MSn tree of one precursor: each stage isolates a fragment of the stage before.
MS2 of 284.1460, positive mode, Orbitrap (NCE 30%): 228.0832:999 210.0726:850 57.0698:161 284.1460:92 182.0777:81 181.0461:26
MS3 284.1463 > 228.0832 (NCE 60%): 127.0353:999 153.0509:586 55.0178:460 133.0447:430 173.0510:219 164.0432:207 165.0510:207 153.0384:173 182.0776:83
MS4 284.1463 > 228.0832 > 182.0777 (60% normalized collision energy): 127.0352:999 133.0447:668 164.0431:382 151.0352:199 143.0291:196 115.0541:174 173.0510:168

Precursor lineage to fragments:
C15H20F2NO2+ -(C4H8)-> C11H12F2NO2+ -(CH2O2)-> C10H10F2N+
1. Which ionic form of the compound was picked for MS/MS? [M+H]+
2. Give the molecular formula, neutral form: C15H19F2NO2
3. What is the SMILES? CC(C)(C)N1CC(C(=O)O)C(c2ccc(F)cc2F)C1
